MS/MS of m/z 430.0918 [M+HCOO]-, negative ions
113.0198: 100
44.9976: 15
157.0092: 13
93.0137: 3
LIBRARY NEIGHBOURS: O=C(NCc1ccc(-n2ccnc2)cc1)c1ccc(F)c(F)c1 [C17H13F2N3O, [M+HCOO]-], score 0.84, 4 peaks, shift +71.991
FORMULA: C18H15F4NO4
FRAGMENTS: 44.9976 CHO2-
SMILES: c1(F)ccc(C(=O)OCCOCCNC(=O)c2ccc(F)c(F)c2)cc1F
INSTRUMENT: Orbitrap ID-X
COLLISION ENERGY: NCE 60%
